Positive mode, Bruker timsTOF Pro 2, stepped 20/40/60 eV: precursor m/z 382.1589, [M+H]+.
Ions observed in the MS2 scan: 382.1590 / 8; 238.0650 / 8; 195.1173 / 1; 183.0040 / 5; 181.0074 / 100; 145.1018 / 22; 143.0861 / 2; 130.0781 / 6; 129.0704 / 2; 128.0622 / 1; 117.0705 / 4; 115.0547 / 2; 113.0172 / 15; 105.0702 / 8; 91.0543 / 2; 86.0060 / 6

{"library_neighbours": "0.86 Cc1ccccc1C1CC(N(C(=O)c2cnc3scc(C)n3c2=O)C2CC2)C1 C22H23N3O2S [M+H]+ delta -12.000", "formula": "C21H23N3O2S", "smiles": "Cc1ccccc1C1CC(N(C(=O)c2cnc3n(c2=O)CCS3)C2CC2)C1"}
